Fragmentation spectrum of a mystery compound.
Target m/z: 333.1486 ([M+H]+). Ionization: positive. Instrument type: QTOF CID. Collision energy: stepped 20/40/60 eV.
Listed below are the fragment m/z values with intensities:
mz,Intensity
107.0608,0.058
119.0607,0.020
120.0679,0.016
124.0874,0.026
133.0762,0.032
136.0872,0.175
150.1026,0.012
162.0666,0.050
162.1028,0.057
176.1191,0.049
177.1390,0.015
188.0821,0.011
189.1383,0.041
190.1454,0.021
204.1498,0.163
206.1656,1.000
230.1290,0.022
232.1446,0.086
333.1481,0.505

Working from [M+H]+: M = 333.1486 - 1.0073 = 332.1413 Da.
Mass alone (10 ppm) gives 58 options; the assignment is C17H21ClN4O, error +2.8 ppm, RDBE 9.
Formulas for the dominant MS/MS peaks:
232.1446 C13H18N3O+, loss of C4H4ClN
206.1656 C12H20N3+, loss of C5H2ClNO
204.1498 C12H18N3+, loss of C5H4ClNO
189.1383 C12H17N2+, loss of C5H5ClN2O
176.1191 C10H14N3+, loss of C7H8ClNO
162.1028 C9H12N3+, loss of C8H10ClNO
162.0666 C8H8N3O+, loss of C9H14ClN
136.0872 C7H10N3+, loss of C10H12ClNO
107.0608 C6H7N2+, loss of C11H15ClN2O
Which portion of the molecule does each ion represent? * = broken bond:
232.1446 *C(=O)NCc1ccc(N2CCC(C)CC2)nc1
206.1656 *NCc1ccc(N2CCC(C)CC2)nc1
204.1498 *NCc1ccc(N2CCC(C)CC2)nc1
189.1383 *Cc1ccc(N2CCC(C)CC2)nc1
Identified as c1cc(N2CCC(C)CC2)ncc1CNC(=O)c1cc(Cl)c[nH]1 (molecular formula C17H21ClN4O).
